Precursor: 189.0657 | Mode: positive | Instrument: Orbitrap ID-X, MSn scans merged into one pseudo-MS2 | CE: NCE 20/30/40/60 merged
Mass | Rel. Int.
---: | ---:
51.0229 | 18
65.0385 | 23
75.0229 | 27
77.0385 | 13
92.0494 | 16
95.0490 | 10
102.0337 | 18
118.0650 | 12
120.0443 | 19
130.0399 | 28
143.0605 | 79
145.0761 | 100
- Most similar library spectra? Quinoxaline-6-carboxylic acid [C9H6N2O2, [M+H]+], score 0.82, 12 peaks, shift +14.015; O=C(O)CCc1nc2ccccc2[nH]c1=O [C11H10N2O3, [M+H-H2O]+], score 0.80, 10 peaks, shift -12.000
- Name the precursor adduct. [M+H]+
- Formula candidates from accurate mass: C10H8N2O2 (-0.8 ppm), C7H12ClF3 (+2.5 ppm), C5H9ClN6 (+3.7 ppm)
- Composition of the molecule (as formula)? C10H8N2O2
- In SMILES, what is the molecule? Cc1nc2ccccc2nc1C(=O)O
